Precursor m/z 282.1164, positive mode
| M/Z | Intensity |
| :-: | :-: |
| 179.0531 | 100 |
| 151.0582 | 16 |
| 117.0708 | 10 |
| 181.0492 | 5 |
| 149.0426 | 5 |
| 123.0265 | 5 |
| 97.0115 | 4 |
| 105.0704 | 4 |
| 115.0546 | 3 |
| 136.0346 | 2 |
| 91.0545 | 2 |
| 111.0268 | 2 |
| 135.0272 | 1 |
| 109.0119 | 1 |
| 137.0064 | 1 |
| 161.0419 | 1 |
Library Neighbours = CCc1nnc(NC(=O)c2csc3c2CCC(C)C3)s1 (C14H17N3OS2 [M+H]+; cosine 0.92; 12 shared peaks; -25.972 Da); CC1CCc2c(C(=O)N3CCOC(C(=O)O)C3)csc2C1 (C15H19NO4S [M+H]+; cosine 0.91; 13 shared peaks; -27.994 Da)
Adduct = [M+H]+
Formula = C14H19NO3S
Precursor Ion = C14H20NO3S+
Fragments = 179.0531 C10H11OS+, 151.0582 C9H11S+, 149.0426 C9H9S+, 123.0265 C7H7S+, 97.0115 C5H5S+
Smiles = COC(=O)CCNC(=O)c1csc2c1CCC(C)C2
Instrument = Bruker timsTOF Pro 2
Collision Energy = 40 eV
Ccs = 165.1
